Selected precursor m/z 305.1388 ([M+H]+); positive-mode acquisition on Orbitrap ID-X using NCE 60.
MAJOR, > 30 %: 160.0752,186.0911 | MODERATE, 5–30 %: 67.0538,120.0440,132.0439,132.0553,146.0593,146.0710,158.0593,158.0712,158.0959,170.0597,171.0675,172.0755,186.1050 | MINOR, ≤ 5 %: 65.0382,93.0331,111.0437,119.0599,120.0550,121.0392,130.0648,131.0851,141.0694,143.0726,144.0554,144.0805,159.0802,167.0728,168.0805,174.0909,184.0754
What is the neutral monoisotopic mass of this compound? 304.1324. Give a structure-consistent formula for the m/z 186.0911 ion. C12H12NO+. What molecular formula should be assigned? C18H16N4O. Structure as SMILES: N#Cc1ccc(N2CCCC(c3nc4ccccc4o3)C2)nc1.
